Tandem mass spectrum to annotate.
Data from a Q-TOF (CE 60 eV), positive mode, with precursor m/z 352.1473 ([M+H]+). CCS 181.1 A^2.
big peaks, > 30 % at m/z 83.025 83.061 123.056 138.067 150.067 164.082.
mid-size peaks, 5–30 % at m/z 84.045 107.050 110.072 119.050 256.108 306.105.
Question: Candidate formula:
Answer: C17H19F2N3O3
Question: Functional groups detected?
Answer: methoxy; aniline nitrogen; benzene ring; morpholine; pyrimidine
Question: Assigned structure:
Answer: COc1cc(C)nc(N2CCOC(c3ccc(OC(F)F)cc3)C2)n1
